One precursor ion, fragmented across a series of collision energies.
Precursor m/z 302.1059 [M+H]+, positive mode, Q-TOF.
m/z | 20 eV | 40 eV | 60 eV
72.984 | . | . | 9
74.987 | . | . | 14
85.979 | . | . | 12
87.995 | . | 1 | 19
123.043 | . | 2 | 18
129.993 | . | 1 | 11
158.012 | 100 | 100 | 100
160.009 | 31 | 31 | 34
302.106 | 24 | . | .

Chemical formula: C16H16ClN3O. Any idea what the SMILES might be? C1CN(c2cn[nH]c(=O)c2Cl)CC=C1c1ccc(C)cc1.
